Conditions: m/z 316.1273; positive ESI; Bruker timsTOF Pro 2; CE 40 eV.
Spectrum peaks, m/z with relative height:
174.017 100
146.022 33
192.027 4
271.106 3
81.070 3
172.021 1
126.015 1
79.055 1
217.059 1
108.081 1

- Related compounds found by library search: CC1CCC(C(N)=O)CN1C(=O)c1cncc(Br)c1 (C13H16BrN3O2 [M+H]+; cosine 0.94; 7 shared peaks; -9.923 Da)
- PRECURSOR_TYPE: [M+H]+
- Assigned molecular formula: C14H16F3N3O2
- So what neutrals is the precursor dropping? CH3NO (formamide (or NH3 + CO)) to 271.106
- Structure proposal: CC1CCC(C(N)=O)CN1C(=O)c1ccc(C(F)(F)F)nc1
